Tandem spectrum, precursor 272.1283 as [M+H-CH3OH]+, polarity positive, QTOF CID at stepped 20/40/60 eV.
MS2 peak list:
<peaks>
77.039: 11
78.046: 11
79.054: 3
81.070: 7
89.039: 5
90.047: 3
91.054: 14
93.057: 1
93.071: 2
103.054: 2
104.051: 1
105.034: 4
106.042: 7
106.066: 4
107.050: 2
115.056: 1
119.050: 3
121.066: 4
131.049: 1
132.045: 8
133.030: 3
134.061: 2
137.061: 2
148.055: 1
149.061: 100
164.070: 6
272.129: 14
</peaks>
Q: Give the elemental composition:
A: C17H21NO4
Q: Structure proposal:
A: COC(=O)c1cc(CNC(=O)CC2C=CCC2)ccc1OC
